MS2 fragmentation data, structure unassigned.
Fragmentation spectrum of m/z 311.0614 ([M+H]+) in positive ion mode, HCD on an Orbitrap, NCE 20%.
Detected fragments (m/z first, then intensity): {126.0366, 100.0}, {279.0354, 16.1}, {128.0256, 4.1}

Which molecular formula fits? C14H15ClN2O2S
Can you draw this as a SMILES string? COC(CNC(=O)Nc1ccccc1Cl)c1ccsc1
